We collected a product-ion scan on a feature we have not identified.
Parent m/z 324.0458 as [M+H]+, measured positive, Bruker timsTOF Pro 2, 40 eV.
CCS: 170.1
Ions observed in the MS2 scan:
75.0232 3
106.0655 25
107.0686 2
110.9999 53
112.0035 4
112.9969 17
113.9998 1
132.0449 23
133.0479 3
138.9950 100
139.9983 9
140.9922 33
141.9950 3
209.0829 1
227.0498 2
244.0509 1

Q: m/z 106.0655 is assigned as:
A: C7H8N+
Q: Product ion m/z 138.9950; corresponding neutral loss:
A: C8H11NO2S
Q: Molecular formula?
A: C15H14ClNO3S
Q: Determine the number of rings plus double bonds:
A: 9
Q: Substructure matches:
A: amide; benzene ring; aryl chloride
Q: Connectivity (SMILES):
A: CS(=O)(=O)Cc1ccccc1NC(=O)c1cccc(Cl)c1
